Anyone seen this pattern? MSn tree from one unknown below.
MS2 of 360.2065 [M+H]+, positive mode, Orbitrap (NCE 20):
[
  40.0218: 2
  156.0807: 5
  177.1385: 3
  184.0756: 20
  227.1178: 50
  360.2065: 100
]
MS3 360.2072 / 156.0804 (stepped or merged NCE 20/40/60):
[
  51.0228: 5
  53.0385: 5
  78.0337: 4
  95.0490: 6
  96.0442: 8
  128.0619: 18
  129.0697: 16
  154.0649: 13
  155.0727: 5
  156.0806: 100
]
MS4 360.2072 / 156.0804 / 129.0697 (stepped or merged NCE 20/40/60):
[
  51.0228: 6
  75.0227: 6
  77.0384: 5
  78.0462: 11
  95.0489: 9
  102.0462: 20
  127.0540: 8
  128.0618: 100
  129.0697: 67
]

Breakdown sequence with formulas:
C23H26N3O+, minus C12H16N2O gives C11H10N+, minus CHN gives C10H9+
What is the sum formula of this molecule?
C23H25N3O
Elucidated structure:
c1ccc2c(c1)CN(CCNC(=O)Cc1cccn1-c1ccccc1)CC2
What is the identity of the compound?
2-(1-PHENYL-1H-PYRROL-2-YL)-N-[2-(1,2,3,4-TETRAHYDROISOQUINOLIN-2-YL)ETHYL]ACETAMIDE
